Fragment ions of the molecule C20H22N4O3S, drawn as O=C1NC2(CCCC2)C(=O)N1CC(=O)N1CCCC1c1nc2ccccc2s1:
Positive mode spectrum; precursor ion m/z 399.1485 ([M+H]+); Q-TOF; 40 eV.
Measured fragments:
> 30 %: m/z 188.0536 [C11H10NS+]
5–30 %: m/z 70.0656 [C4H8N+], 136.0220 [C7H6NS+], 139.0874 [C7H11N2O+], 167.0822 [C8H11N2O2+], 173.0298 [C10H7NS+], 190.0507 [C10H8NO3+]
≤ 5 %: m/z 205.0798 [C11H13N2S+]
CCS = 191.8
